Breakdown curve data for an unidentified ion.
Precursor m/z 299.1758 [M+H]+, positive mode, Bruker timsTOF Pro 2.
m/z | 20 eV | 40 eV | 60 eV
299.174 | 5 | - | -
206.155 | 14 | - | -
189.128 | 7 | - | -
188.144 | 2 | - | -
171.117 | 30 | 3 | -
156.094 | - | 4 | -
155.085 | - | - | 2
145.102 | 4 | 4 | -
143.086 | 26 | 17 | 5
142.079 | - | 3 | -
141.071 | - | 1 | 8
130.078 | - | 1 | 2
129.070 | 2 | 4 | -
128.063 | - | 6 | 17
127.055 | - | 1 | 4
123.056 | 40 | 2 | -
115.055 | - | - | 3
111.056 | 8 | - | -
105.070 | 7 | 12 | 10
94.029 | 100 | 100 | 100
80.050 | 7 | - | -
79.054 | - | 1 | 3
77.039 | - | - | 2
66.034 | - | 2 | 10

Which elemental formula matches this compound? C18H22N2O2
Elucidated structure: Cc1ccc(C2OCCCC2CNC(=O)c2ccc[nH]2)cc1
Proposed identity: N-{[2-(4-methylphenyl)oxan-3-yl]methyl}-1H-pyrrole-2-carboxamide
